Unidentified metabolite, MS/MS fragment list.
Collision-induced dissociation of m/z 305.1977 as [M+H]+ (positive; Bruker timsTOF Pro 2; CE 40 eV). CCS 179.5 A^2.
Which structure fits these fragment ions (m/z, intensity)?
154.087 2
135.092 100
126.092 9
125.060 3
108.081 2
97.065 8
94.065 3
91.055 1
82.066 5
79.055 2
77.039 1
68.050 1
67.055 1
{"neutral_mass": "304.1899", "precursor_ion": "C16H25N4O2+", "fragments": "135.092 C8H11N2+, 126.092 C7H12NO+, 97.065 C6H9O+", "formula": "C16H24N4O2", "rdbe": "7", "groups": "amide, secondary amine, pyrrolidine, pyrazole", "smiles": "N(Cc1cc(C2CC2)n(C)n1)C(=O)C12CNCC1CCOC2", "name": "rac-(3aR,7aR)-N-[(5-cyclopropyl-1-methyl-1H-pyrazol-3-yl)methyl]-octahydropyrano[3,4-c]pyrrole-3a-carboxamide"}
